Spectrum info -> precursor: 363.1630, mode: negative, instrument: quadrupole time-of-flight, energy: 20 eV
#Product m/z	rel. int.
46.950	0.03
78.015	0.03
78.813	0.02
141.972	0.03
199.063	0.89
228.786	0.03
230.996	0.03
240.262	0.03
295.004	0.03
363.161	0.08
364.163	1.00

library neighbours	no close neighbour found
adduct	[M-H]-
candidate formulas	C21H21FN4O (+0.9 ppm), C14H29N4O3PS (+1.3 ppm), C10H23F3N6O5 (+5.7 ppm); 67 CHNOPSFCl formulas within 10 ppm
formula	C21H21FN4O
fragments	199.063 C10H7N4O-
name	1-(3-fluorophenyl)-N-[3-(5-methyl-1H-1,2,4-triazol-3-yl)phenyl]cyclopentane-1-carboxamide
smiles	Cc1nc(-c2cccc(NC(=O)C3(c4cccc(F)c4)CCCC3)c2)n[nH]1
